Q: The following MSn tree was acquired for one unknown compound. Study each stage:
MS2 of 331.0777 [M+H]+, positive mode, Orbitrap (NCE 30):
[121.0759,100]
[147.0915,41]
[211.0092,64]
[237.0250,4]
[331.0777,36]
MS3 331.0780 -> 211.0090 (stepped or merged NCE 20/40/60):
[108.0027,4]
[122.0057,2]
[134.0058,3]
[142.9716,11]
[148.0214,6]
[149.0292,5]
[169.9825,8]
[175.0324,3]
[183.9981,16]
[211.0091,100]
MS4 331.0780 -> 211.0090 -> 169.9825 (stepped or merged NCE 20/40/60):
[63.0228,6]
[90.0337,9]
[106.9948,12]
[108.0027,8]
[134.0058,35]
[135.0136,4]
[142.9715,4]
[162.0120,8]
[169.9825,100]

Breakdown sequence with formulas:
C16H16ClN4S+ -(C7H8N2)-> C9H8ClN2S+ -(C2H3N)-> C7H5ClNS+
- What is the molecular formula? C16H15ClN4S
- Annotated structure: Clc1cccc2sc(N3CCN(c4ccccn4)CC3)nc12
